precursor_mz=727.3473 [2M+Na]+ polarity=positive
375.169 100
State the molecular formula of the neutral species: C21H24N2O3. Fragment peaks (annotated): 375.169 C21H24N2NaO3+. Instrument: Bruker timsTOF Pro 2. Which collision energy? 40 eV. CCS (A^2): 262.4.
